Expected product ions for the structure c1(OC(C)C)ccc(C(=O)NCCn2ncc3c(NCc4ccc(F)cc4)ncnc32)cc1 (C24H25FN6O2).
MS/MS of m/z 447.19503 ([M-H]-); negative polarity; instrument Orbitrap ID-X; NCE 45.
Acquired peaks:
m/z 242.08479/100 <C12H9FN5->; 447.19815/7; 285.12766/7 <C14H14FN6->; 133.03920/6 <C5H3N5->; 321.14723/4 <C17H17N6O->; 268.10107/3 <C14H11FN5->.
